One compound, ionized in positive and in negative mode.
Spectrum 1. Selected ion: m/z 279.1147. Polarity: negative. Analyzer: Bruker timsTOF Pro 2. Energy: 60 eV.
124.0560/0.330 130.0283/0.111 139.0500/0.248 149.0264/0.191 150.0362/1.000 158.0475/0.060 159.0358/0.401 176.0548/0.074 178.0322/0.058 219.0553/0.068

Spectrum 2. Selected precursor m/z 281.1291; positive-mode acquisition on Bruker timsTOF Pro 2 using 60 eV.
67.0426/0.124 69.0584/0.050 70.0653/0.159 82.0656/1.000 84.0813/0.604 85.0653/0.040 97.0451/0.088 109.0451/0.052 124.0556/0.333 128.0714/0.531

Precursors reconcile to 280.1220 from 279.1147 as [M-H]-; 280.1218 from 281.1291 as [M+H]+.
1. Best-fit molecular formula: C14H17FN2O3
2. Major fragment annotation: from the [M-H]- precursor, 176.0548 C10H7FNO-; 159.0358 C9H4FN2-; 150.0362 C8H5FNO-; 124.0560 C7H7FN-
3. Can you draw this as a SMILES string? COC(=O)N1CCCC1C(=O)Nc1ccc(F)cc1C
